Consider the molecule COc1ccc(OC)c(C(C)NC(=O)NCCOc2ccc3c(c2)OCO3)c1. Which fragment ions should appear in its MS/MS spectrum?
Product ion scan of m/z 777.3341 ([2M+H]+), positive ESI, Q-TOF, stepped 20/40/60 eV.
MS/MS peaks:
Mid-size peaks: m/z 182.082 / 225.086
Big peaks: m/z 165.092 / 389.171
